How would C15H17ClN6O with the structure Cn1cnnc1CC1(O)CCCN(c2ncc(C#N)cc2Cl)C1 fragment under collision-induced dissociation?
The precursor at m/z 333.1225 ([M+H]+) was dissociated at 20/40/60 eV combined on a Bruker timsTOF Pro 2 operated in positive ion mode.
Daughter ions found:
**large (above 30% of base peak)** 232.065 [C12H11ClN3+] / 333.123 [C15H18ClN6O+] / 315.113 [C15H16ClN6+]
**medium (5-30%)** 166.018 [C7H5ClN3+] / 236.060 [C11H11ClN3O+] / 218.049 [C11H9ClN3+] / 150.104 / 98.072 [C4H8N3+] / 136.991 [C6H2ClN2+] / 216.034 [C11H7ClN3+] / 154.018 [C6H5ClN3+]
**small (below 5%)** 77.040 / 217.040 / 162.104 / 204.034 [C10H7ClN3+] / 79.055 [C6H7+]
